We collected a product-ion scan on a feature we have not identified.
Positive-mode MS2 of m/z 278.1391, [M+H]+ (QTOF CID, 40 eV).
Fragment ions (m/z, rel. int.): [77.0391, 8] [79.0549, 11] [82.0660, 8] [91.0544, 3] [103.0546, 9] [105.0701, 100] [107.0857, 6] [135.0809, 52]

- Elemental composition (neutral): C15H19NO4
- Enter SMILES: O(CC(=O)NC1(C(=O)O)CCC1)c1ccc(C)cc1C
- Compound: 1-[2-(2,4-dimethylphenoxy)acetamido]cyclobutane-1-carboxylic acid
